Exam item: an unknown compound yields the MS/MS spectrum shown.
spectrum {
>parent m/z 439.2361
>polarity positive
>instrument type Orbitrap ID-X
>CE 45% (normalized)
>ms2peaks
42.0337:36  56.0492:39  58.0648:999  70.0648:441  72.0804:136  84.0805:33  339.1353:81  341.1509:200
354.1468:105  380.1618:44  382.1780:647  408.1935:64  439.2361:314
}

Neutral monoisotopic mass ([M+H]+): 439.2361 - 1.0073 = 438.2288 Da
Mass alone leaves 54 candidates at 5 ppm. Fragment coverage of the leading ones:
C22H35FN4S2 +0.2 ppm, 95%
C23H35ClN2O4 +0.7 ppm, 95%
C27H29F3N2 +1.2 ppm, 95%
C25H26N8 +1.8 ppm, 95%
C17H27F5N8 +2.1 ppm, 95%
Tie-break: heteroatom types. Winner C25H26N8 (+1.8 ppm, RDBE 17); runner-up C27H29F3N2 needs more element kinds.
Main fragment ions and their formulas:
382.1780 C22H20N7+, loss of C3H7N
354.1468 C20H16N7+, loss of C5H11N
341.1509 C20H17N6+, loss of C5H10N2
339.1353 C20H15N6+, loss of C5H12N2
72.0804 C4H10N+, loss of C21H17N7
70.0648 C4H8N+, loss of C21H19N7
58.0648 C3H8N+, loss of C22H19N7
Structural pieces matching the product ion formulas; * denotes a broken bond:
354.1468 *N(*)c1ccc(-c2cnc3[nH]c4c(C)nc(-c5cnn(C)c5)nc4c3c2)cc1
341.1509 *c1ccc(-c2cnc3[nH]c4c(C)nc(-c5cnn(C)c5)nc4c3c2)cc1
339.1353 *c1ccc(-c2cnc3[nH]c4c(C)nc(-c5cnn(C)c5)nc4c3c2)cc1
Our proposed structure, Cc1nc(-c2cnn(C)c2)nc2c1[nH]c1ncc(-c3ccc(N4CCN(C)CC4)cc3)cc12, matches the formula C25H26N8.
